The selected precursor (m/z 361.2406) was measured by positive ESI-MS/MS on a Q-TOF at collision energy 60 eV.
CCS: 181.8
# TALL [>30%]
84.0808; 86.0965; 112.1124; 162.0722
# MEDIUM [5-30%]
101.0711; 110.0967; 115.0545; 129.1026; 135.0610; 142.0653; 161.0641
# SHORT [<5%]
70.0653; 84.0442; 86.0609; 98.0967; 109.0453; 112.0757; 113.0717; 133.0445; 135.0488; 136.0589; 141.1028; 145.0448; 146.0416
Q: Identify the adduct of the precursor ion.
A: [M+H]+
Q: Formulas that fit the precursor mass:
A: C20H29FN4O (+2.2 ppm), C20H32N4S (-4.0 ppm), C20H34F2OS (+9.7 ppm); 23 CHNOPSFCl formulas within 10 ppm
Q: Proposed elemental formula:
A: C20H29FN4O
Q: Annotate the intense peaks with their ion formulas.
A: 162.0722 C10H9FN+, 112.1124 C7H14N+, 110.0967 C7H12N+, 86.0965 C5H12N+, 84.0808 C5H10N+
Q: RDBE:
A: 8
Q: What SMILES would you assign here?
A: CCN(CCCN1CCCC1)C(=O)NCCc1c[nH]c2ccc(F)cc12
Q: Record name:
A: 3-ethyl-1-[2-(5-fluoro-1H-indol-3-yl)ethyl]-3-[3-(pyrrolidin-1-yl)propyl]urea
